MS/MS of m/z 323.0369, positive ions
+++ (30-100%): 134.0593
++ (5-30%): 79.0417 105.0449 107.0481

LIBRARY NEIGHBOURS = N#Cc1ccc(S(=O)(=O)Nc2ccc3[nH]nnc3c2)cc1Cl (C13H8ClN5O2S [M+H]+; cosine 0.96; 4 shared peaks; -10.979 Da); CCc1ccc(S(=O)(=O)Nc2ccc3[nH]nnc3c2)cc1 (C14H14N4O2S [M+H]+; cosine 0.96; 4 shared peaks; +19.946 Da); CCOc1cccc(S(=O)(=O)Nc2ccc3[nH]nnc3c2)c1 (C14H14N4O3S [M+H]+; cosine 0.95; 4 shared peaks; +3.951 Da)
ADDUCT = [M+H]+
FORMULA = C13H11ClN4O2S
RDBE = 10
SMILES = Cc1ccc(S(=O)(=O)Nc2ccc3[nH]nnc3c2)c(Cl)c1
NAME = N-(1H-1,2,3-benzotriazol-5-yl)-2-chloro-4-methylbenzene-1-sulfonamide
INSTRUMENT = Bruker timsTOF Pro 2
COLLISION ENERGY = 40 eV
CCS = 174.8
